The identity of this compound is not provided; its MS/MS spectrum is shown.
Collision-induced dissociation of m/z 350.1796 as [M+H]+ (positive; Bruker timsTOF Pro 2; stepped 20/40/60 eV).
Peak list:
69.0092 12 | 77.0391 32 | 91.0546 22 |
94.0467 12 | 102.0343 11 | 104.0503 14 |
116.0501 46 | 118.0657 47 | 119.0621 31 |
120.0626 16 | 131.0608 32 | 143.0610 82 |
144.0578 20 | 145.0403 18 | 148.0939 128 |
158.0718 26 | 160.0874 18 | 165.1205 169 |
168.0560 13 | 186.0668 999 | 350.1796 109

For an [M+H]+ ion, the uncharged species has mass 350.1796 - 1.0073 = 349.1723 Da.
Only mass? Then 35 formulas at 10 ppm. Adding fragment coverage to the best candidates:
C9H23ClF3N9 +1.8 ppm, 79%
C17H21F2N5O +2.6 ppm, 100%
C9H25F2N7O3S +4.5 ppm, 78%
C16H23N5O4 -7.7 ppm, 79%
Preferred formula C17H21F2N5O -- +2.6 ppm, RDBE 9, strongest fragment support.
Fragment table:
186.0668 C10H8N3O+, loss of C7H14F2N2
165.1205 C7H15F2N2+, loss of C10H7N3O
148.0939 C7H12F2N+, loss of C10H10N4O
143.0610 C6H8FN2O+, loss of C11H14FN3
77.0391 C6H5+, loss of C11H17F2N5O; phenyl
Formula C17H21F2N5O - structure O=C(Nc1ccn(-c2ccccc2)n1)NC1CCN(CC(F)F)CC1.
